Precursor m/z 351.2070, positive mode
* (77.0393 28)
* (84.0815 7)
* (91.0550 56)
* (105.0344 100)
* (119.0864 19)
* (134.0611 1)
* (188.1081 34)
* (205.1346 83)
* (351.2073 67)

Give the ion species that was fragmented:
[M+H]+
Which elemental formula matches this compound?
C22H26N2O2
What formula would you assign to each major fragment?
205.1346 C12H17N2O+; 188.1081 C12H14NO+; 119.0864 C9H11+; 105.0344 C7H5O+; 91.0550 C7H7+; 84.0815 C5H10N+; 77.0393 C6H5+
Structure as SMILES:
CCC(C(=O)NC1CCN(C(=O)c2ccccc2)CC1)c1ccccc1
Instrument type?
Bruker timsTOF Pro 2
Energy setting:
stepped 20/40/60 eV
Collision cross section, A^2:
188.6
